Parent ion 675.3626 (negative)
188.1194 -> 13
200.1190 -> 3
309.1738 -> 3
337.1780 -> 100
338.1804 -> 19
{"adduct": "[2M-H]-", "formula": "C18H22N6O", "smiles": "Cc1cc(C(=O)N2CC(c3nc(C4CC4)n[nH]3)C(C3CC3)C2)cnn1", "instrument": "Bruker timsTOF Pro 2", "collision_energy": "60 eV", "ccs": "260.8"}
